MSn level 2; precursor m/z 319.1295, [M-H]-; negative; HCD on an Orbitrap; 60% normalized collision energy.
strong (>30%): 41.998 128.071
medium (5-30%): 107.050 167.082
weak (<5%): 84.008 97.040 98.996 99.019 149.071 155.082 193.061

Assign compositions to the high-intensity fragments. 167.082 C8H11N2O2-, 128.071 C6H10NO2-, 107.050 C7H7O-, 84.008 C3H2NO2-, 41.998 CNO-
The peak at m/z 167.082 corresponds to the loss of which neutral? C8H8O3
What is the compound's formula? C16H20N2O5
Total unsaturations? 8
What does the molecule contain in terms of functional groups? carboxylic acid; amide; carbamate; benzene ring; pyrrolidine
Structure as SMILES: O=C(NCC(=O)N1CCCC1(C)C(=O)O)OCc1ccccc1
